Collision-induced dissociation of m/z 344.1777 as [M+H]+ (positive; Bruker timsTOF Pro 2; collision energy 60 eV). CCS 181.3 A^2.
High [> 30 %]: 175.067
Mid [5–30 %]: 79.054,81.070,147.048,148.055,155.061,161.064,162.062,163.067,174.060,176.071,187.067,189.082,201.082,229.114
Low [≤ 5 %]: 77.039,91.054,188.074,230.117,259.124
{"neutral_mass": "343.1696", "precursor_ion": "C19H23FN3O2+", "formula": "C19H22FN3O2", "rdbe": "10", "groups": "amide, aniline nitrogen, benzene ring, pyridine, piperidine, aryl fluoride", "smiles": "NC(=O)C1CCOC1C1CCN(c2ccnc3cc(F)ccc23)CC1"}
